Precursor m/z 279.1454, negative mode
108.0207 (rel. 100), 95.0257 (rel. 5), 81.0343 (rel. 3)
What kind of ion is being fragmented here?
[M-H]-
Candidate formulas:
C8H21ClN8O (0.0 ppm), C13H20N4O3 (-3.1 ppm), C12H25ClN2O3 (-9.6 ppm), C14H18F2N4 (+9.7 ppm); 14 CHNOPSFCl formulas within 10 ppm
Formula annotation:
C13H20N4O3
Peak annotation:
108.0207 C4H2N3O-; 95.0257 C4H3N2O-; 81.0343 C5H5O-
Moieties:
amide, pyrazole
Resolved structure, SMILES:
CCC1OCCCC1C(=O)Nc1cnn(CC(N)=O)c1
MS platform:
Bruker timsTOF Pro 2
Which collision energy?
60 eV
Collision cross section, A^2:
170.1
